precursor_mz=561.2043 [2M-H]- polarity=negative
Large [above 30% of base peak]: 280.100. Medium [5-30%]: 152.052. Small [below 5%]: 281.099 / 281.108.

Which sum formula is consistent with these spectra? C14H16FNO4
SMILES: Cc1cc(F)ccc1C(=O)N1CCC(O)(C(=O)O)CC1
Which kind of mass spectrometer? Bruker timsTOF Pro 2
Energy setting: 40 eV
Collision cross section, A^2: 237.1
